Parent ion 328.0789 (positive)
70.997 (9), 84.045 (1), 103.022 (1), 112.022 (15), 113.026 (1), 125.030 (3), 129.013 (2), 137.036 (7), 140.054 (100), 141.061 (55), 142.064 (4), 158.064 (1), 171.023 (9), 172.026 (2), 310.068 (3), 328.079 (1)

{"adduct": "[M+H]+", "formula": "C13H17N3O3S2", "precursor_ion": "C13H18N3O3S2+", "fragments": "171.023 C6H7N2O2S+; 141.061 C7H11NS+; 140.054 C7H10NS+; 137.036 C6H5N2O2+; 125.030 C6H7NS+; 112.022 C5H6NS+", "smiles": "CCCc1nc(CS(=O)CC(=O)Nc2cc(C)on2)cs1", "instrument": "Bruker timsTOF Pro 2", "collision_energy": "stepped 20/40/60 eV", "ccs": "168.3"}
